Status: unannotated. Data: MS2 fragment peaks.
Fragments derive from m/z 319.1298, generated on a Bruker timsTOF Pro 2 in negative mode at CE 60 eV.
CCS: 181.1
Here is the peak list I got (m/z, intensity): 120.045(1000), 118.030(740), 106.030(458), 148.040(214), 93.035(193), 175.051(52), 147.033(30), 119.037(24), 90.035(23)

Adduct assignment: [M-H]-. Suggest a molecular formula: C16H20N2O5. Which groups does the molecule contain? carboxylic acid; amide; lactam; benzene ring. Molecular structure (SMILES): CCC(CC)(CNC(=O)c1ccc2c(c1)OCC(=O)N2)C(=O)O. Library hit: 2-ethyl-2-{[(3-oxo-3,4-dihydro-2H-1,4-benzoxazin-7-yl)formamido]methyl}butanoic acid.
